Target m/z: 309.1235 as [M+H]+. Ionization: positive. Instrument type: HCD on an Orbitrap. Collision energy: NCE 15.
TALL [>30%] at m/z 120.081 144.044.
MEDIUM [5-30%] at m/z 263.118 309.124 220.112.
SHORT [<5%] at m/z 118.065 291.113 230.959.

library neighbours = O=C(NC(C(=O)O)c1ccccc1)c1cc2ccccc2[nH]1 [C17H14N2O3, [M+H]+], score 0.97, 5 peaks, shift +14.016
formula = C18H16N2O3
smiles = O=C(NC(Cc1ccccc1)C(=O)O)c1cc2ccccc2[nH]1
